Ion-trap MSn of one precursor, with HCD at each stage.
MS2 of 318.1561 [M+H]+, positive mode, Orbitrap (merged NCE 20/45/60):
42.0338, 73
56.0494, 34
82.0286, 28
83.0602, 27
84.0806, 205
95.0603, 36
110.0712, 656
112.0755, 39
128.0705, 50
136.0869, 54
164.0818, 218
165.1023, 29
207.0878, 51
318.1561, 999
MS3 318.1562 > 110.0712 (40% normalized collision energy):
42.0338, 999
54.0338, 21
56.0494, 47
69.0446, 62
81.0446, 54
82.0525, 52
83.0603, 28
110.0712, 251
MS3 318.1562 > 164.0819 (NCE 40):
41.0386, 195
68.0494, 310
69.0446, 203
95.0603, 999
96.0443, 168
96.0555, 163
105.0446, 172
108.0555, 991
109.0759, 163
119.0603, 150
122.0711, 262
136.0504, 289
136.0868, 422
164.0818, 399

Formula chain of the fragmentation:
C15H20N5O3+ -(C10H12N2O3)-> C5H8N3+
C15H20N5O3+ -(C7H10N2O2)-> C8H10N3O+
{"formula": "C15H19N5O3", "smiles": "Cn1cc(N2CCC(N3C(=O)C4CCCCN4C3=O)C2=O)cn1"}
